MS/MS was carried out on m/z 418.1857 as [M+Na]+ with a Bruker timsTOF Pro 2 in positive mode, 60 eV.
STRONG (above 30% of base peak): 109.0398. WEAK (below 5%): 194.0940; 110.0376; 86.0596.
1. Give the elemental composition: C21H25N5O3
2. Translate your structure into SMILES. Cc1cc(C(=O)N2CCOCC2c2noc(-c3ccccc3)n2)nn1C(C)(C)C
